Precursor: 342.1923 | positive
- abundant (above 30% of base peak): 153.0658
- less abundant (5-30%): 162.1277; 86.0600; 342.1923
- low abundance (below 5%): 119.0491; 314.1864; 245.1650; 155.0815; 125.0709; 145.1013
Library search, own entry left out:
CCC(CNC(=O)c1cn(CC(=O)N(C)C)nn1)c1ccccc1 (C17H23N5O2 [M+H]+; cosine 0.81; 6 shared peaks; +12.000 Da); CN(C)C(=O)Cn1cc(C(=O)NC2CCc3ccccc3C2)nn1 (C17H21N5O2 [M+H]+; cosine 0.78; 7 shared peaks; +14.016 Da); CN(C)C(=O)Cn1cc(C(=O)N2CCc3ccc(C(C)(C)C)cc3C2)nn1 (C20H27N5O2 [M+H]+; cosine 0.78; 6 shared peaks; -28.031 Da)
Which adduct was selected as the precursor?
[M+H]+
Elemental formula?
C18H23N5O2
Unsaturation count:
10
Structure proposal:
Cc1ccccc1C1CCN(C(=O)c2cn(CC(=O)N(C)C)nn2)C1
Instrument:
Orbitrap ID-X
Collision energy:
NCE 15
